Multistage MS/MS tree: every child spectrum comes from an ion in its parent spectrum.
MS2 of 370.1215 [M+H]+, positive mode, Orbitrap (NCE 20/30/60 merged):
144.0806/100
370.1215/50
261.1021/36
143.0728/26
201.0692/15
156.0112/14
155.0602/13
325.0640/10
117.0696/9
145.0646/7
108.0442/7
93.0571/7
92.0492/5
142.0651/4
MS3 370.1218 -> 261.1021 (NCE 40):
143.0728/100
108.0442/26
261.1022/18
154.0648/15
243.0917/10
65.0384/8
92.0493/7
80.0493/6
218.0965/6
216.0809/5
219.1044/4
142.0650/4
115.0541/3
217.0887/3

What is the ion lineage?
C19H20N3O3S+ -(C2H7NO2S)-> C17H13N2O+
1. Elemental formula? C19H19N3O3S
2. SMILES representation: CCNS(=O)(=O)c1ccc(NC(=O)Nc2cccc3ccccc23)cc1
